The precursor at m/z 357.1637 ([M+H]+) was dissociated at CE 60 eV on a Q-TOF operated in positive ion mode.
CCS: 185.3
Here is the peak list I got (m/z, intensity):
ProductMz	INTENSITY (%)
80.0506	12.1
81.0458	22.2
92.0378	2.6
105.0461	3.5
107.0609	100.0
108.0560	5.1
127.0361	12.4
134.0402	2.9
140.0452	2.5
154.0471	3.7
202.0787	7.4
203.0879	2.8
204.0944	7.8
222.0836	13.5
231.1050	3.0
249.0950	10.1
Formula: C18H18F2N6
Smiles: c1cc(F)c(F)c(Cc2nnc3n2CCN(Cc2cnn(C=C)c2)C3)c1
